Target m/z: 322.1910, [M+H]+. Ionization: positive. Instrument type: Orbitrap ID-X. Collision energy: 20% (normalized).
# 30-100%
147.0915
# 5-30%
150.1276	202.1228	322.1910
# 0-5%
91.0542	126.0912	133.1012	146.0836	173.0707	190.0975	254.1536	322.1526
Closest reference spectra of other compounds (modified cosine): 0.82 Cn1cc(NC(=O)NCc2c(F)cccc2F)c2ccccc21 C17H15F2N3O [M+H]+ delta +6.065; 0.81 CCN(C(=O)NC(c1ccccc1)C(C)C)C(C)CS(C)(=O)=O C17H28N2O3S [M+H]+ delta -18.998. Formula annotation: C20H23N3O. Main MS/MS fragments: 190.0975 C10H12N3O+; 150.1276 C10H16N+; 147.0915 C9H11N2+; 146.0836 C9H10N2+. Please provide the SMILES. CC(CCc1ccccc1)NC(=O)Nc1cn(C)c2ccccc12.
